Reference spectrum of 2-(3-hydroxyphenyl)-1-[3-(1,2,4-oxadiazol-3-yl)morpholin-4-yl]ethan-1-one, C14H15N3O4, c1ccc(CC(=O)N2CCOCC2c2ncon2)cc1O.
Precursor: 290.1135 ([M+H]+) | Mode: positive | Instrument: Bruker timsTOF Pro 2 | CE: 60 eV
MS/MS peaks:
77.0389 <48>[C6H5+] 79.0543 <13>[C6H7+] 86.0604 <44>[C4H8NO+] 107.0494 <100>[C7H7O+]
